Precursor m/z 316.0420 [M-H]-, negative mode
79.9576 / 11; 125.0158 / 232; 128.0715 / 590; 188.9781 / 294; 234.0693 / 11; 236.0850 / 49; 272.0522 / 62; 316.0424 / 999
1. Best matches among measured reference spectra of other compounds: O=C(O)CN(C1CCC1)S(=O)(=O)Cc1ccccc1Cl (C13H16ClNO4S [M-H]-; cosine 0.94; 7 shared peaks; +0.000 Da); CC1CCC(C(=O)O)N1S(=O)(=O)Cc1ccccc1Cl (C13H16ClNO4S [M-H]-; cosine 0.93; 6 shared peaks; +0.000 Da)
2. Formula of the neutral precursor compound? C13H16ClNO4S
3. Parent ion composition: C13H15ClNO4S-
4. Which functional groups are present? carboxylic acid; sulfonamide; benzene ring; piperidine; aryl chloride
5. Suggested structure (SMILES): O=C(O)C1CCCCN1S(=O)(=O)Cc1ccccc1Cl
6. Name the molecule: (2R)-1-[(2-chlorophenyl)methanesulfonyl]piperidine-2-carboxylic acid
7. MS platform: Bruker timsTOF Pro 2
8. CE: 20 eV
9. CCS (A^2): 166.5
